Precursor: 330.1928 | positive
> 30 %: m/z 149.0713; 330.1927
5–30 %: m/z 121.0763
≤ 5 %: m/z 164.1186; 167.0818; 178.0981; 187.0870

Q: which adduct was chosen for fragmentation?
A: [M+H]+
Q: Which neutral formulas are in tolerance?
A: C17H23N5O2 (+1.1 ppm), C12H26F3N5S (-1.8 ppm), C13H29ClFN3O3 (-8.0 ppm); 27 CHNOPSFCl formulas within 10 ppm
Q: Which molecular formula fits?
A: C17H23N5O2
Q: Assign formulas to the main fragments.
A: 164.1186 C9H14N3+, 149.0713 C8H9N2O+, 121.0763 C7H9N2+
Q: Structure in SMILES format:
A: CN(C)c1ccc(C(=O)N2CC(CO)C(c3cnn(C)c3)C2)nc1
Q: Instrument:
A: Bruker timsTOF Pro 2
Q: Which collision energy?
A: 20 eV
Q: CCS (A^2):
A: 184.8
